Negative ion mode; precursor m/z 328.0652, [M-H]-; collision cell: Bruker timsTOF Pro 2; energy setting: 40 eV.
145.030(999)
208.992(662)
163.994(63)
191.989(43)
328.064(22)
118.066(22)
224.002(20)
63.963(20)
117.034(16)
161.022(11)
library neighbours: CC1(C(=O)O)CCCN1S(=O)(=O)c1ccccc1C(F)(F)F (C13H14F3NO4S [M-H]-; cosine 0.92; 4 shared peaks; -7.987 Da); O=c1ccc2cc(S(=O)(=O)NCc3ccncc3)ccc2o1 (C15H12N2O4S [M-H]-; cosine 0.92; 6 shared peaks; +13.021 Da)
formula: C17H15NO4S
smiles: o1c(=O)ccc2cc(S(=O)(=O)NC(C)c3ccccc3)ccc12
